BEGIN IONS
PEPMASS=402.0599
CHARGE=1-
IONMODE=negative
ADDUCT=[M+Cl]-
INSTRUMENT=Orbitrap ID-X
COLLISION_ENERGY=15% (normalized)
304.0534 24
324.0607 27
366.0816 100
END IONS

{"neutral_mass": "367.0903", "formula": "C18H14FN5OS", "smiles": "CC1(c2cc(NC(=O)c3ccc(C#N)cn3)ccc2F)C=CSC(N)=N1", "name": "Atabecestat"}
